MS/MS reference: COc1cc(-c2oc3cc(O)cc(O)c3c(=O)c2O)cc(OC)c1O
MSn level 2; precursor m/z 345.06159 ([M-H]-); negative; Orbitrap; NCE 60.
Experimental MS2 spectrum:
330.03742 (3), 315.01384 (79), 287.01894 (100), 271.02396 (7), 259.02391 (57), 243.02900 (7), 231.02913 (14), 215.03417 (8), 203.03410 (34), 187.03929 (4), 163.00301 (4), 151.00299 (6)
